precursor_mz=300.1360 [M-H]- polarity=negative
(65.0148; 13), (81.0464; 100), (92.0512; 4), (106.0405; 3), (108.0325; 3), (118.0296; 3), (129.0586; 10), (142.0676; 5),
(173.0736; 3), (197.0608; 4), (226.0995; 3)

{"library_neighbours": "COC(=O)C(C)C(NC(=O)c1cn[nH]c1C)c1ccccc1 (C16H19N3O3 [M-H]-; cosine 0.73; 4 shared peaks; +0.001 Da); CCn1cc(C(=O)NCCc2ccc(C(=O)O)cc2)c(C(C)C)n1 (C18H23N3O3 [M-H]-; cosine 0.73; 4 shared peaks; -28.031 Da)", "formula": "C16H19N3O3", "fragments": "129.0586 C9H7N-; 118.0296 C7H4NO-; 92.0512 C6H6N-; 81.0464 C4H5N2-; 65.0148 C3HN2-", "smiles": "c1(NC(=O)c2cc(C)n[nH]2)ccc(CCC(=O)OCC)cc1", "name": "ethyl 3-[4-(3-methyl-1H-pyrazole-5-amido)phenyl]propanoate", "instrument": "Bruker timsTOF Pro 2", "collision_energy": "60 eV", "ccs": "183.2"}
